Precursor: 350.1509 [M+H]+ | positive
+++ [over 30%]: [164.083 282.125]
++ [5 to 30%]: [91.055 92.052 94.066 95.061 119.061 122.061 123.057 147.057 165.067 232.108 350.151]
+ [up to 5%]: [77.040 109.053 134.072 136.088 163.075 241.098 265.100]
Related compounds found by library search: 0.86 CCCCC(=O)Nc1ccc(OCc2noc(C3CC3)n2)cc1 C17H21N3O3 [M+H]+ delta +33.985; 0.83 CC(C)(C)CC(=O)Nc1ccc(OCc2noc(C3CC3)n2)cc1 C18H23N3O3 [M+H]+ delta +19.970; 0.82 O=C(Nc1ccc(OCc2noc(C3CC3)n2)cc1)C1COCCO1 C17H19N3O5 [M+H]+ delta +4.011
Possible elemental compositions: C18H24NO4P (-1.9 ppm), C20H19N3O3 (+2.8 ppm), C13H24FN5OS2 (+8.6 ppm), C12H26ClF2N3O2S (+9.7 ppm); 64 CHNOPSFCl formulas within 10 ppm
Assigned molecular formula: C20H19N3O3
Main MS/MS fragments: 282.125 C16H16N3O2+, 232.108 C12H14N3O2+, 164.083 C8H10N3O+, 147.057 C8H7N2O+, 123.057 C6H7N2O+, 122.061 C7H8NO+, 94.066 C6H8N+, 91.055 C7H7+
Do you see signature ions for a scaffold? 91.055 = benzyl/tropylium; 77.040 = phenyl
Give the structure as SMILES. O=C(Cc1ccccc1)Nc1ccc(OCc2noc(C3CC3)n2)cc1
Which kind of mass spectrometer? Bruker timsTOF Pro 2
Which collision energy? stepped 20/40/60 eV
CCS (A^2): 193.4
